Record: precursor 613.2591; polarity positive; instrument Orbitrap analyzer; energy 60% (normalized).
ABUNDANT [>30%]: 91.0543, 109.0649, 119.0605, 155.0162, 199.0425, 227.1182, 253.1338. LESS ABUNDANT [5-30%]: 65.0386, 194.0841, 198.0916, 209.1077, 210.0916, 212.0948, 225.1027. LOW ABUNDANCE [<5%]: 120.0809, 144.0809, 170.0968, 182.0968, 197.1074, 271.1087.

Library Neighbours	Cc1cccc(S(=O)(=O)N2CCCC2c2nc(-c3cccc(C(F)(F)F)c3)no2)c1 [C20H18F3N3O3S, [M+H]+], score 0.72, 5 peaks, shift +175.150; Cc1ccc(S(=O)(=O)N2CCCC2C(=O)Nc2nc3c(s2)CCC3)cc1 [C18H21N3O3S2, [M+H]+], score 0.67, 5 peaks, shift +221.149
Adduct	[M+H]+
Candidate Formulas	C35H37ClF4N2O (-2.0 ppm), C32H40N2O8S (+2.1 ppm), C24H51Cl2N2O7PS (-2.2 ppm), C15H38F5N10O8P (-2.2 ppm), C31H42ClFO9 (+2.8 ppm); 339 CHNOPSFCl formulas within 5 ppm
Formula	C32H40N2O8S
Precursor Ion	C32H41N2O8S+
Fragments	253.1338 C16H17N2O+; 227.1182 C14H15N2O+; 225.1027 C14H13N2O+; 209.1077 C14H13N2+; 199.0425 C9H11O3S+; 198.0916 C13H12NO+; 155.0162 C7H7O2S+; 91.0543 C7H7+
Rdbe	14
Smiles	Cc1ccc(S(=O)(=O)OCCOCCOCCOc2ccc(C=Cc3ccc(N(C)C(=O)OC(C)(C)C)cc3)cn2)cc1
